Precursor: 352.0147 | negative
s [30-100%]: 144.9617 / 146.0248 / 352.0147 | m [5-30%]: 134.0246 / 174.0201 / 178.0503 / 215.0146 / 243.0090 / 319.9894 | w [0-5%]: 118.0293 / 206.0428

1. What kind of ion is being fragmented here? [M-H]-
2. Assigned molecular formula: C16H13Cl2NO4
3. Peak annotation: 178.0503 C9H8NO3-; 174.0201 C9H4NO3-; 146.0248 C8H4NO2-; 144.9617 C6H3Cl2-; 134.0246 C7H4NO2-
4. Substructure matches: ester, amide, methoxy, benzene ring, aryl chloride
5. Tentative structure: COC(=O)COc1cccc(NC(=O)c2cc(Cl)ccc2Cl)c1
6. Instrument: Bruker timsTOF Pro 2
7. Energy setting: stepped 20/40/60 eV
8. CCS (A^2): 182.8
